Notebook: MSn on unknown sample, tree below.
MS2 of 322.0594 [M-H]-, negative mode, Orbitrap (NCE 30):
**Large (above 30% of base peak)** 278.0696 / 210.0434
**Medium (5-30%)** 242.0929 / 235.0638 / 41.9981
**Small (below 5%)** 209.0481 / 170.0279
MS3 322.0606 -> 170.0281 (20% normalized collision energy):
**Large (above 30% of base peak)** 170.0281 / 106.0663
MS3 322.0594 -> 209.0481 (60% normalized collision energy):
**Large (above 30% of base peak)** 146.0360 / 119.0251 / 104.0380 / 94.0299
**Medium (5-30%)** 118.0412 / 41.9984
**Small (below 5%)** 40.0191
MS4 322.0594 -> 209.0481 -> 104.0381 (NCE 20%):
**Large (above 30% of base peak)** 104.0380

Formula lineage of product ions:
C14H13ClN3O4- -(C4H3NO3)-> C10H10ClN2O- -(C4H6ClO)-> C6H4N2-
FORMULA: C14H14ClN3O4
SMILES: O=C1NCCN1c1cc(NC(=O)C2(C(=O)O)CC2)ccc1Cl
